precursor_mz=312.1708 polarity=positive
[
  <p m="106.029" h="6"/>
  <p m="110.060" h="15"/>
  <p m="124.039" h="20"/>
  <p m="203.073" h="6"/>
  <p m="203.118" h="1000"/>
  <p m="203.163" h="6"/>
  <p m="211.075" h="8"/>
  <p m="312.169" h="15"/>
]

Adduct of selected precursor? [M+H]+
How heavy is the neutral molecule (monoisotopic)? 311.1634
Which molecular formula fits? C18H21N3O2
Note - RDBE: 10
Best-matching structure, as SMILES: Cc1cc(OCC2CCN(C(=O)c3ccccn3)CC2)ccn1
Instrument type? Orbitrap ID-X
Which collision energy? 20% (normalized)
